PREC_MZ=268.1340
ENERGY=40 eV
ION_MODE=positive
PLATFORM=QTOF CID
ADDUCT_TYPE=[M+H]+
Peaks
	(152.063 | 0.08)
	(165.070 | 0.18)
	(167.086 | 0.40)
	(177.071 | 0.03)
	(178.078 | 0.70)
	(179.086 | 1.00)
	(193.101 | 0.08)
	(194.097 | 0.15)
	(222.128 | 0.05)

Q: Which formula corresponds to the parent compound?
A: C17H17NO2
Q: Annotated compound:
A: 1-{9-azatricyclo[9.4.0.0,2,7]pentadeca-1(15),2,4,6,11,13-hexaen-9-yl}-2-hydroxypropan-1-one
Q: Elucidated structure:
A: CC(O)C(=O)N1Cc2ccccc2-c2ccccc2C1
